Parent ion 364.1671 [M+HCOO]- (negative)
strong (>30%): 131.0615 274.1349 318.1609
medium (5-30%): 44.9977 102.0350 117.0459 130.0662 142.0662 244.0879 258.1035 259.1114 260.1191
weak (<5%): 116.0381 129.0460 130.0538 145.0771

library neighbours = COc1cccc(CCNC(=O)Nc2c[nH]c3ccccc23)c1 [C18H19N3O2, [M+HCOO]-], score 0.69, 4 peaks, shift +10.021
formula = C20H21N3O
neutral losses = CH2O2 (formic acid from the adduct) to 318.1609
smiles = Cc1[nH]c2ccccc2c1Cc1nc2ccccc2n1CC(C)O
instrument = Orbitrap ID-X, MSn scans merged into one pseudo-MS2
collision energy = NCE 15/20/40/60 merged
